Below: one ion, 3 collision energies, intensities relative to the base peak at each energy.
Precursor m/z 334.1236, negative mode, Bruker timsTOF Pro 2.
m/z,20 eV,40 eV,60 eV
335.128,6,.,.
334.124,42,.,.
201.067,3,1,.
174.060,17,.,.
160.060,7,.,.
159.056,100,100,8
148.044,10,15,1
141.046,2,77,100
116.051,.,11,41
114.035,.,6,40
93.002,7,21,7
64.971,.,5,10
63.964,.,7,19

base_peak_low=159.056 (C9H7N2O-); base_peak_high=141.046 (C9H5N2-)
1. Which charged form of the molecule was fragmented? [M-H]-
2. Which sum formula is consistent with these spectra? C16H21N3O3S
3. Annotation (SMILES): O=S(=O)(CCNC(=O)c1cccc2cc[nH]c12)NCC1CCC1
4. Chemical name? N-{2-[(cyclobutylmethyl)sulfamoyl]ethyl}-1H-indole-7-carboxamide
